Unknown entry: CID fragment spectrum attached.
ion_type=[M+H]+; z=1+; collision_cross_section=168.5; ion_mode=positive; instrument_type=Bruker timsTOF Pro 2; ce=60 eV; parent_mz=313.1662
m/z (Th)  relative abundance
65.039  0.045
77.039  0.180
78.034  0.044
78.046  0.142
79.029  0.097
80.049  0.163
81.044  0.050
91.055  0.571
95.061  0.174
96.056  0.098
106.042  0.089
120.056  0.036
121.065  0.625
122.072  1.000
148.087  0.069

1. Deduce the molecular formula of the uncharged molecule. C17H20N4O2
2. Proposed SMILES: COc1cccc(CC(=O)N2CCN(c3ncccn3)CC2)c1
